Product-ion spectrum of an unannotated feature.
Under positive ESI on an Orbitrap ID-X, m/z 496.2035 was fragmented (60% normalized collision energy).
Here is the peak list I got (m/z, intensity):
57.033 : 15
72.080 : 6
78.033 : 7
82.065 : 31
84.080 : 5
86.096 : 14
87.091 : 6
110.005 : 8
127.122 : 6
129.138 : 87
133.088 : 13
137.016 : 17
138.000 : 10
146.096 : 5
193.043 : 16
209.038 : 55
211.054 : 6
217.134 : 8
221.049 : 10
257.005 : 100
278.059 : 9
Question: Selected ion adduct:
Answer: [M+H]+
Question: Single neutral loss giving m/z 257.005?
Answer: C13H25N3O
Question: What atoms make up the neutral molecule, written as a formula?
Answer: C22H33N5O4S2
Question: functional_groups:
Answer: amide; tertiary amine; sulfonamide; piperidine; piperazine; thiophene
Question: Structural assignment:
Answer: CCCN1CCN(C(=O)C2CCN(S(=O)(=O)c3cc(-c4noc(CC)n4)sc3C)CC2)CC1
